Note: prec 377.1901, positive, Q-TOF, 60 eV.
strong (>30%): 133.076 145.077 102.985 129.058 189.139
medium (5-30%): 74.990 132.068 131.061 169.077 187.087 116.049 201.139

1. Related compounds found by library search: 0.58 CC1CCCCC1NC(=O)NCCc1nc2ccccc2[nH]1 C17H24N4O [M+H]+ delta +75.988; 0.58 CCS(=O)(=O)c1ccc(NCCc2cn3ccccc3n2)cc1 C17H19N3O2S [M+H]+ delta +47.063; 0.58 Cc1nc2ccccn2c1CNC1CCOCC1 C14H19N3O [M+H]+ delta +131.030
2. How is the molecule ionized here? [M+H]+
3. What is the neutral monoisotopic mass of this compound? 376.1821
4. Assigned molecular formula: C20H28N2O3S
5. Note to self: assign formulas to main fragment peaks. 145.077 C9H9N2+, 133.076 C8H9N2+, 102.985 C3H3O2S+
6. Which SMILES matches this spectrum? CC(C)Cn1ccc2cc(NC(=O)CCS(=O)(=O)C3CCCC3)ccc21
7. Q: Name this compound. 3-(cyclopentanesulfonyl)-N-[1-(2-methylpropyl)-1H-indol-5-yl]propanamide
